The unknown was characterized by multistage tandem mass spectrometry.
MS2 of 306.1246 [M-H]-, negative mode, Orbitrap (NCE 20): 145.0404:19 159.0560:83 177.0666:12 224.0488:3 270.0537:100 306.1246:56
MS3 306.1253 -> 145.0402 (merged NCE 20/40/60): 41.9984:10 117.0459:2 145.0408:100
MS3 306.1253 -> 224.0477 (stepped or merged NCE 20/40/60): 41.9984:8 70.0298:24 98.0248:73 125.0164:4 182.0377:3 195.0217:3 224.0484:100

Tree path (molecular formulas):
C18H16N3O2- -(C10H11NO)-> C8H5N2O-
Formula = C18H17N3O2
Smiles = Cc1ccc(C)c(NC(=O)Cn2cnc3ccccc3c2=O)c1
